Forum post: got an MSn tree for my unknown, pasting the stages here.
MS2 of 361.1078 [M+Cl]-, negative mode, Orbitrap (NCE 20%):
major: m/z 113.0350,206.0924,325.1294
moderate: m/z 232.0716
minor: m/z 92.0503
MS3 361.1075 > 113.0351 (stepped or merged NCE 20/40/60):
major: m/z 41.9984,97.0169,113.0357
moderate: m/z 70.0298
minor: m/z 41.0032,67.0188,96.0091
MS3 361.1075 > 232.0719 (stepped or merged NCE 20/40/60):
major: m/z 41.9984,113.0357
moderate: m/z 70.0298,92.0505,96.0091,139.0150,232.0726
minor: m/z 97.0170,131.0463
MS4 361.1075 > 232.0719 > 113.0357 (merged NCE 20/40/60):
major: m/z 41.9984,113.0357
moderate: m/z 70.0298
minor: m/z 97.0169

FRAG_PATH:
C17H18ClN4O3- -(C13H13ClN2O)-> C4H5N2O2-
C17H18ClN4O3- -(C6H8ClN)-> C11H10N3O3- -(C7H5NO)-> C4H5N2O2-
From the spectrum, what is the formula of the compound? C17H18N4O3
Enter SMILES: O=C(CCC(=O)Nc1ccccc1)NNC(=O)Nc1ccccc1
Substance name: 2-(4-anilino-4-oxobutanoyl)-N-phenylhydrazinecarboxamide
